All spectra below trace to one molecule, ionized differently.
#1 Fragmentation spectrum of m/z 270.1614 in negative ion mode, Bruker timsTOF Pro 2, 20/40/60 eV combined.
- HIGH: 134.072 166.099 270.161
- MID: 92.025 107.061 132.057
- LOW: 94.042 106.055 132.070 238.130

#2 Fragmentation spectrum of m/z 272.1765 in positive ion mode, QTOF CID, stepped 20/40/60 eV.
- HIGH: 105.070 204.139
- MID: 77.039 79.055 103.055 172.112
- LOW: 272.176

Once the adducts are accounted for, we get 271.1687 from 270.1614 as [M-H]-, 271.1692 from 272.1765 as [M+H]+.
Elemental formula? C16H21N3O. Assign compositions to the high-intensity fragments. from the [M+H]+ precursor, 204.139 C13H18NO+, 172.112 C12H14N+, 105.070 C8H9+, 103.055 C8H7+, 77.039 C6H5+. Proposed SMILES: COC1CC(c2ncc[nH]2)N(CCc2ccccc2)C1.
